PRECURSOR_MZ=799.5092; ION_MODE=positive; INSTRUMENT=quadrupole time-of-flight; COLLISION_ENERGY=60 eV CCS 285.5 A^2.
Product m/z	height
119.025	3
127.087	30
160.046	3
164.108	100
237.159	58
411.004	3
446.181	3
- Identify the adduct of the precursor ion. [2M+H]+
- Molecular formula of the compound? C23H33N3O3
- Compound: N-(1-cyclohexanecarbonylpiperidin-4-yl)-5-(furan-2-yl)-4-methyl-1,2,3,6-tetrahydropyridine-1-carboxamide
- Propose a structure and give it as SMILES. CC1=C(c2ccco2)CN(C(=O)NC2CCN(C(=O)C3CCCCC3)CC2)CC1
